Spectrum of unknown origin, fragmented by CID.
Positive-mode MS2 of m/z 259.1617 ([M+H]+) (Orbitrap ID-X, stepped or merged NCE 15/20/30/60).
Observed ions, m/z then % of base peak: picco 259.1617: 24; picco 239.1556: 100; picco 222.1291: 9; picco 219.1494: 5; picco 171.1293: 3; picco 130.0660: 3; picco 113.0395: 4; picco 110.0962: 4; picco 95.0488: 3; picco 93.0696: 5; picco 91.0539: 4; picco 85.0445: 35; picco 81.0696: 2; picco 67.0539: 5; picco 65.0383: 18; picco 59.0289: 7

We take [M+H]+, so the intact neutral weighs 259.1617 - 1.0073 = 258.1544 Da.
Of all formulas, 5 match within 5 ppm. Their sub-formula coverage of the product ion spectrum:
C13H20F2N2O +0.2 ppm, 74%
C15H24ClF -2.5 ppm, 18%
C8H18N8O2 -3.3 ppm, 18%
C10H21F3N2O2 -4.2 ppm, 0%
C16H19FN2 +4.6 ppm, 21%
m/z 113.0395 -> C6H6FO+ (from C13H20F2N2O); no match within C16H19FN2.
Note: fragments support C13H20F2N2O best. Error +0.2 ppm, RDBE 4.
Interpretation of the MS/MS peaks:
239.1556 C13H20FN2O+, loss of hydrogen fluoride (FH)
222.1291 C13H17FNO+, loss of FH4N
219.1494 C13H19N2O+, loss of F2H2
113.0395 C6H6FO+, loss of C7H15FN2
93.0696 C7H9+, loss of C6H12F2N2O
85.0445 C5H6F+, loss of C8H15FN2O
67.0539 C5H7+, loss of C8H14F2N2O
65.0383 C5H5+, loss of C8H16F2N2O
59.0289 C3H4F+, loss of C10H17FN2O
Structural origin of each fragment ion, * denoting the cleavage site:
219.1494 *C(*)(C)C1(C(=O)N2CC3CCCC3(N)C2)CC1
ID: C1CC2CN(C(=O)C3(C(C)(F)F)CC3)CC2(N)C1  FORMULA: C13H20F2N2O
